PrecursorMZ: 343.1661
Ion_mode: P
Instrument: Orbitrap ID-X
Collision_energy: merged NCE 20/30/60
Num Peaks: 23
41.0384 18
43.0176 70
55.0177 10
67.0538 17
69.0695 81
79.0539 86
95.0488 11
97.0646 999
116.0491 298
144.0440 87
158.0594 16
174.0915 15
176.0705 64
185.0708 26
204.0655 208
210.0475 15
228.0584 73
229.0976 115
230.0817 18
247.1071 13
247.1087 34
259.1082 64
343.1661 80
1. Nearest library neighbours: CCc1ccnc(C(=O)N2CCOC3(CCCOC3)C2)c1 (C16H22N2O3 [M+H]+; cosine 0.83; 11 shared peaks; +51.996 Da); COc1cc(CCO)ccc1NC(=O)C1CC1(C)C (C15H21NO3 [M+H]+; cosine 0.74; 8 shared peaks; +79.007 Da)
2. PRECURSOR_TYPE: [M+H]+
3. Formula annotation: C19H22N2O4
4. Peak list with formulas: 229.0976 C13H13N2O2+, 204.0655 C11H10NO3+, 144.0440 C9H6NO+, 116.0491 C8H6N+, 97.0646 C6H9O+, 79.0539 C6H7+, 69.0695 C5H9+, 43.0176 C2H3O+
5. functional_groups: amide; benzene ring; morpholine
6. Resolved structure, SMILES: Cc1oc(-c2ccccc2)nc1C(=O)N1CCOC2(CCCOC2)C1
